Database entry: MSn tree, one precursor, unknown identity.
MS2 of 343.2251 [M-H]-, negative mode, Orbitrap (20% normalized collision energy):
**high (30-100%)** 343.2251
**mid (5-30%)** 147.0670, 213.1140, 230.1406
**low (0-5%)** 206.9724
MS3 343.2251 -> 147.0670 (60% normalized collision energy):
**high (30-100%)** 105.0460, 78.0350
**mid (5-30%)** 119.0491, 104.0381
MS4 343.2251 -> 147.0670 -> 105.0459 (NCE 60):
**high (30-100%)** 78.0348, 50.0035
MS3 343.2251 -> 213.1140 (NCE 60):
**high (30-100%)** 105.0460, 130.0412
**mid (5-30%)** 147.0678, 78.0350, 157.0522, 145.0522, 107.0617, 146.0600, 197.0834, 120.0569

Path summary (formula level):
C18H27N6O- -(C11H20N2O)-> C7H7N4- -(CH2N2)-> C6H5N2-
C18H27N6O- -(C6H14N2O)-> C12H13N4-
Q: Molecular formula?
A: C18H28N6O
Q: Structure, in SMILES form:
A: CCN(CC)CC(=O)NCC1CC(Nc2ncnc3cc(C)[nH]c23)C1
Q: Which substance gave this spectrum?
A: 2-(diethylamino)-N-{[3-({6-methyl-5H-pyrrolo[3,2-d]pyrimidin-4-yl}amino)cyclobutyl]methyl}acetamide
